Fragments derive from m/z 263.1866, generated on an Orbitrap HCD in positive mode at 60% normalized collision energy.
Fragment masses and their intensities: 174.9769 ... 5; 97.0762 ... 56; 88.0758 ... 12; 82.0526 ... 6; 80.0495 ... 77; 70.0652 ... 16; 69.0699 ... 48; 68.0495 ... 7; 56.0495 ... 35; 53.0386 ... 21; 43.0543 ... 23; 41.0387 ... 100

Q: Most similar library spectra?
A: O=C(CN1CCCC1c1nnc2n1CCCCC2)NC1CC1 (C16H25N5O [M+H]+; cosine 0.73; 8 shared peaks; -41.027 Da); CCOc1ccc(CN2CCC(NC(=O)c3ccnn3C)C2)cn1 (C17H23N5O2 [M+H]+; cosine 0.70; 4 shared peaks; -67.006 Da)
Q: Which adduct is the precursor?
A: [M+H]+
Q: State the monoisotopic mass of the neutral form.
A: 262.1794
Q: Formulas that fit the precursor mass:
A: C14H22N4O (-0.1 ppm), C14H30S2 (+1.6 ppm), C11H23FN4O2 (-4.5 ppm), C13H26O5 (+5.0 ppm)
Q: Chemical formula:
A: C14H22N4O
Q: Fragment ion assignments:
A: 80.0495 C5H6N+, 69.0699 C5H9+, 41.0387 C3H5+
Q: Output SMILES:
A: N1(C(=O)C(C)C)CCc2nnn(C3CC(C)C3)c2C1
